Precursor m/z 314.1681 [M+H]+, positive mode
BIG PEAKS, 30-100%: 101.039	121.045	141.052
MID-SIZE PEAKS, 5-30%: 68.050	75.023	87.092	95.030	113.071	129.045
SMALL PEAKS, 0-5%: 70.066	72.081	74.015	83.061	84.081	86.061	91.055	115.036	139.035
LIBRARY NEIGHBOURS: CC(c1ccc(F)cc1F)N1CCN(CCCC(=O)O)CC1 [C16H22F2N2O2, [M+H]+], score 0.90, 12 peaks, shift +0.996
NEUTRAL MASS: 313.1602
FORMULA: C15H21F2N3O2
FRAGMENTS: 141.052 C8H7F2+, 121.045 C8H6F+, 101.039 C8H5+
SMILES: CC(NC(=O)N1CC(O)C(N(C)C)C1)c1ccc(F)cc1F
INSTRUMENT: Bruker timsTOF Pro 2
COLLISION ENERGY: 60 eV
CCS: 170.4
